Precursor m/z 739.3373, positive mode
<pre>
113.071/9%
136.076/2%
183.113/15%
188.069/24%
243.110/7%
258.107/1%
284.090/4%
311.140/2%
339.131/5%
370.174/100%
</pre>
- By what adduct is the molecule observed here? [2M+H]+
- Formula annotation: C18H22F3N3O2
- What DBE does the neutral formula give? 8
- What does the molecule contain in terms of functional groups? amide, lactam, primary amine, benzene ring, pyrrolidine, trifluoromethyl
- Top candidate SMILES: CN1C(=O)CCC(C(=O)N2CCC(N)C2)C1c1ccc(C(F)(F)F)cc1
- What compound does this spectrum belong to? 5-[(3S)-3-aminopyrrolidine-1-carbonyl]-1-methyl-6-[4-(trifluoromethyl)phenyl]piperidin-2-one
- Instrument: Bruker timsTOF Pro 2
- Energy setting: stepped 20/40/60 eV
- Collision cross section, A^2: 281.9
